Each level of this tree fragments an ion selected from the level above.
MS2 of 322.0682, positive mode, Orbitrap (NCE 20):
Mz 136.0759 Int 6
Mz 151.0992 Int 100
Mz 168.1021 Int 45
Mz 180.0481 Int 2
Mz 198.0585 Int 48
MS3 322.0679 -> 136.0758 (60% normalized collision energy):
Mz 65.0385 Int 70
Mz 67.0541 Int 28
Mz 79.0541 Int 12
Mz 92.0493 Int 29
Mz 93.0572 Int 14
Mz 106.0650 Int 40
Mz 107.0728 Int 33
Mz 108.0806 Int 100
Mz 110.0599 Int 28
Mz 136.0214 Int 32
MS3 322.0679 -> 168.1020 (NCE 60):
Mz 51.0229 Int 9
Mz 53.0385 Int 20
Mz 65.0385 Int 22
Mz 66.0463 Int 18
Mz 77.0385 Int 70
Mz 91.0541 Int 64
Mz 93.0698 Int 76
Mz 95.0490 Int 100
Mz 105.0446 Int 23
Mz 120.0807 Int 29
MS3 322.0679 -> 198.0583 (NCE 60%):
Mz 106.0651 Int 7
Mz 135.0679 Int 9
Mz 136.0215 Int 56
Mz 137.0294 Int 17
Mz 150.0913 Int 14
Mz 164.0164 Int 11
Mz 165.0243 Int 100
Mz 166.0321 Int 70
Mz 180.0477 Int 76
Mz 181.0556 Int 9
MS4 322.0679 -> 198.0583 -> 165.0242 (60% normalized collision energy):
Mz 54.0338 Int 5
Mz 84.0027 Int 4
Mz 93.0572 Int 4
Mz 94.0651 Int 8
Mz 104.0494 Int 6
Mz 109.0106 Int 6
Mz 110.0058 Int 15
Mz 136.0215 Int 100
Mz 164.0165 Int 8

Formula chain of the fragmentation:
C14H16N3O2S2+ -(C6H6N2OS2)-> C8H10NO+
C14H16N3O2S2+ -(C5H4N2S)-> C9H12NO2S+ -(CH5O)-> C8H7NOS+
1. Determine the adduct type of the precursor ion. [M+H]+
2. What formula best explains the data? C14H15N3O2S2
3. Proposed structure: COc1c(C)cnc(C[S+]([O-])c2nc3sccc3[nH]2)c1C
